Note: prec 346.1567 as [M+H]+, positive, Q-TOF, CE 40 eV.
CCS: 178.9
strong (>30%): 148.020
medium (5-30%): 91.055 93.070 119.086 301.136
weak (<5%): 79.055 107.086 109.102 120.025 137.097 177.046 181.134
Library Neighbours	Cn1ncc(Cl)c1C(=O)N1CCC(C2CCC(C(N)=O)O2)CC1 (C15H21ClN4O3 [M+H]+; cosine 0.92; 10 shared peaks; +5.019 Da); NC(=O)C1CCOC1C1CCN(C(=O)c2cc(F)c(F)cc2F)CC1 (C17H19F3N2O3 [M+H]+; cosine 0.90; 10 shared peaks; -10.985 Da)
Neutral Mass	345.1489
Candidate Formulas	C19H24NO3P (+0.1 ppm), C18H20FN3O3 (+1.6 ppm), C14H24F4NO2P (+3.9 ppm), C13H29ClNO5P (+6.5 ppm), C16H20ClN7 (+7.4 ppm); 59 CHNOPSFCl formulas within 10 ppm
Formula	C18H20FN3O3
Fragments	301.136 C17H18FN2O2+; 177.046 C9H6FN2O+; 148.020 C8H3FNO+; 120.025 C7H3FN+; 93.070 C7H9+
Neutral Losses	CH3NO (formamide (or NH3 + CO)) to 301.136
Groups	amide, nitrile, benzene ring, piperidine, aryl fluoride
Smiles	N#Cc1cc(C(=O)N2CCC(C3CCC(C(N)=O)O3)CC2)ccc1F
